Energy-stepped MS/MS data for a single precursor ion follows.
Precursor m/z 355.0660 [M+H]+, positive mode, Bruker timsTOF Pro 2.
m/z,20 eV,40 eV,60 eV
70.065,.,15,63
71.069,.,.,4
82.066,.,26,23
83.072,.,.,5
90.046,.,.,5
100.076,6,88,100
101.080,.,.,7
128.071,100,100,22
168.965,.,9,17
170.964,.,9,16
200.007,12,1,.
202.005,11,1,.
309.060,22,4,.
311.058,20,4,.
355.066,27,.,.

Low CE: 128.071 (C6H10NO2+) most intense. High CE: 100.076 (C5H10NO+) most intense.
FRAGMENTS	309.060 C14H18BrN2O+, 200.007 C8H11BrN+, 168.965 C7H6Br+, 128.071 C6H10NO2+, 100.076 C5H10NO+, 82.066 C5H8N+, 70.065 C4H8N+
FORMULA	C15H19BrN2O3
SMILES	CN(Cc1ccccc1Br)C(=O)CN1CCCC1C(=O)O
